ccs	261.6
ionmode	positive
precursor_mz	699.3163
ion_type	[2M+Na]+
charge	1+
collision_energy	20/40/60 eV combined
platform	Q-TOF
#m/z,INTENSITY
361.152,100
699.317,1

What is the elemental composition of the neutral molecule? C20H22N2O3
Write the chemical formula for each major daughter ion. 361.152 C20H22N2NaO3+
IHD? 11
